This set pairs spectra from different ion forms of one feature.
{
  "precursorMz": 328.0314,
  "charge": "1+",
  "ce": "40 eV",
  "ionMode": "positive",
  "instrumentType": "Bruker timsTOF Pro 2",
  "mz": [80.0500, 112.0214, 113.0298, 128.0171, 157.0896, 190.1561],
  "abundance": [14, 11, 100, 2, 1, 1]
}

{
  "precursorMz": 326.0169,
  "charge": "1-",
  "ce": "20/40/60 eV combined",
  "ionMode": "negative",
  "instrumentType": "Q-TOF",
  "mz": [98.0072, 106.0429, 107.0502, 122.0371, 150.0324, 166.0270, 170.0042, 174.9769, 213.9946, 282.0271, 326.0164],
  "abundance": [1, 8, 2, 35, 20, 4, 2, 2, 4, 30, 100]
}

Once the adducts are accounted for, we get 327.0241 from 328.0314 as [M+H]+, 327.0242 from 326.0169 as [M-H]-.
{"formula": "C13H13NO5S2", "fragments": "from the [M+H]+ precursor, 113.0298 C5H7NS+, 112.0214 C5H6NS+", "name": "2-hydroxy-5-methyl-3-[(4-methylthiophen-3-yl)sulfamoyl]benzoic acid", "smiles": "c1(NS(=O)(=O)c2cc(C)cc(C(=O)O)c2O)cscc1C"}
